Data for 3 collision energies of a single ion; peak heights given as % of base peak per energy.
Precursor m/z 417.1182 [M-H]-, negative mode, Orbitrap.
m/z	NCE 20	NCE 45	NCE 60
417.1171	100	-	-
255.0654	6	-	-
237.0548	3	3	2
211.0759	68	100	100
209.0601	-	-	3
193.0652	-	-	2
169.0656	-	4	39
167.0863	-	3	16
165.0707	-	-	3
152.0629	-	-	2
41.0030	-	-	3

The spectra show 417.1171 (C21H21O9-) as the strongest signal at low energy, with 211.0759 (C14H11O2-) taking its place at high energy.
fragments: 211.0759 C14H11O2-, 167.0863 C13H11-
formula: C21H22O9
smiles: O=C(OC1OC(CO)C(O)C(O)C1O)c1c(O)cc(O)cc1C=Cc1ccccc1
